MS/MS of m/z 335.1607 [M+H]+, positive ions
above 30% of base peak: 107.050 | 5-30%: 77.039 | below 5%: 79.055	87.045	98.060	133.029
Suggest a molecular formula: C17H22N2O5. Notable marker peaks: 107.050 = hydroxybenzyl; 77.039 = phenyl. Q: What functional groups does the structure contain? carboxylic acid; amide; lactam; benzene ring. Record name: 4-(4-{[(1-methyl-5-oxopyrrolidin-3-yl)formamido]methyl}phenoxy)butanoic acid. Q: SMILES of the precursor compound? CN1CC(C(=O)NCc2ccc(OCCCC(=O)O)cc2)CC1=O. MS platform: Bruker timsTOF Pro 2. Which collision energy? 60 eV. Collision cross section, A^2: 170.5.
